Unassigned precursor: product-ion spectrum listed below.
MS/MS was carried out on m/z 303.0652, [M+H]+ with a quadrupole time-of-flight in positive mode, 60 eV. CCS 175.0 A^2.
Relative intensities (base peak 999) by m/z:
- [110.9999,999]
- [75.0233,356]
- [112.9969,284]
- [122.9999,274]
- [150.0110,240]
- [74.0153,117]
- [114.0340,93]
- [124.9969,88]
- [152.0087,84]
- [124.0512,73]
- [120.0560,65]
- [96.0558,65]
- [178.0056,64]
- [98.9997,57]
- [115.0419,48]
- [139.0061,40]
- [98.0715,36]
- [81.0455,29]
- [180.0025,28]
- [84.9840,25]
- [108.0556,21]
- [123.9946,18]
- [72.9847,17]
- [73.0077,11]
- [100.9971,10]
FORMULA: C14H11ClN4O2
RDBE: 11
SMILES: Cn1ccc(NC(=O)c2cc(-c3cccc(Cl)c3)no2)n1
